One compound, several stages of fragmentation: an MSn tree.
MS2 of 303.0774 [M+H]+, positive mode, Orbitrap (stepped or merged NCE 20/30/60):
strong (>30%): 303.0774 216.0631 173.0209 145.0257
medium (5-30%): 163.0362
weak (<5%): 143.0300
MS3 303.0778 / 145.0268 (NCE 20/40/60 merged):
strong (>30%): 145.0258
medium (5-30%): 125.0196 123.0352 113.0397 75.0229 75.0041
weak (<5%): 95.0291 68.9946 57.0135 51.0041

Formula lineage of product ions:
C13H14F3N2OS+, minus C6H10N2OS gives C7H4F3+
formula	C13H13F3N2OS
smiles	CCSC1=NCCN1C(=O)c1ccc(C(F)(F)F)cc1
